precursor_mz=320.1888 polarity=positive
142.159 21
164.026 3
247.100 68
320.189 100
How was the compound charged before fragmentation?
[M+H]+
Possible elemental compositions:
C18H26ClN3 (0.0 ppm), C13H23F2N5O2 (-1.4 ppm), C16H30FNS2 (+3.6 ppm), C16H25N5S (-4.8 ppm); 9 CHNOPSFCl formulas within 5 ppm
Which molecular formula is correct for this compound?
C18H26ClN3
Compound:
Chloroquine
Q: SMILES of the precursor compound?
CCN(CC)CCCC(C)Nc1ccnc2cc(Cl)ccc12
Which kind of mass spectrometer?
Orbitrap ID-X
Which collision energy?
NCE 15
